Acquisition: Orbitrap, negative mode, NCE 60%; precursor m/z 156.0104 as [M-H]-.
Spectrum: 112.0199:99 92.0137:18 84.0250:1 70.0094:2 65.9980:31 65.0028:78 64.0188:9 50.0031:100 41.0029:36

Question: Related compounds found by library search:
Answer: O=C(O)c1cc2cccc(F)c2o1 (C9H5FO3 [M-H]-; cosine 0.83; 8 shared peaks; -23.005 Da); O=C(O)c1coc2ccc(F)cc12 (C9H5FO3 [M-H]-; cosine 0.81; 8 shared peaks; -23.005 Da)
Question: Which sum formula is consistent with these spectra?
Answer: C6H4FNO3
Question: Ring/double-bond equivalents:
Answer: 5
Question: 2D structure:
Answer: O=C(O)c1c[nH]cc(F)c1=O
